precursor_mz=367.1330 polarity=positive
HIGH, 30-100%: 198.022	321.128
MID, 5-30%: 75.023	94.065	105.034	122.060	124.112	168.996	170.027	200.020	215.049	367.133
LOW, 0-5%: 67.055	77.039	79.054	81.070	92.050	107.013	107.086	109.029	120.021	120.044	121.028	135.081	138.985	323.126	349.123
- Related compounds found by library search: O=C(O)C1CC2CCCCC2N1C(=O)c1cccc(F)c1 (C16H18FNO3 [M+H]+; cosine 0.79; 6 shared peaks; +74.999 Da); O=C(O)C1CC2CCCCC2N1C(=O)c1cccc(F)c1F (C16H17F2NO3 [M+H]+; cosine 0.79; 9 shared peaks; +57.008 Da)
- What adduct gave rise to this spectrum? [M+H]+
- Formula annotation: C17H22N2O5S
- Identity: 1-[3-(methylsulfamoyl)benzoyl]-octahydro-1H-indole-2-carboxylic acid
- Enter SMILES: CNS(=O)(=O)c1cccc(C(=O)N2C(C(=O)O)CC3CCCCC32)c1
- Instrument: Bruker timsTOF Pro 2
- Collision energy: 20/40/60 eV combined
- Collision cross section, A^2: 185.9
